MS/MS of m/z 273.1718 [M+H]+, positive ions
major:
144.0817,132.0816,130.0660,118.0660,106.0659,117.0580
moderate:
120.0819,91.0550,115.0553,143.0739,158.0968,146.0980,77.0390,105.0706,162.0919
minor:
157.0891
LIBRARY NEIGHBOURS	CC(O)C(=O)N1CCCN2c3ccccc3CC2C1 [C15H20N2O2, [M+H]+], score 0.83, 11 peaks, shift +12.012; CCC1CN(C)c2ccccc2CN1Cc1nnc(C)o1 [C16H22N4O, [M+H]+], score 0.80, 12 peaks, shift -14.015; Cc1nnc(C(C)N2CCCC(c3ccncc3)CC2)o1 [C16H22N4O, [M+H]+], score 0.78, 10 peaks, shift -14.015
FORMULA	C15H20N4O
FRAGMENTS	144.0817 C10H10N+, 132.0816 C9H10N+, 130.0660 C9H8N+, 118.0660 C8H8N+, 106.0659 C7H8N+
RDBE	8
SMILES	C1(CO)Cc2ccccc2N(Cc2n[nH]c(CC)n2)C1
INSTRUMENT	Bruker timsTOF Pro 2
COLLISION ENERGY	60 eV
CCS	162.0
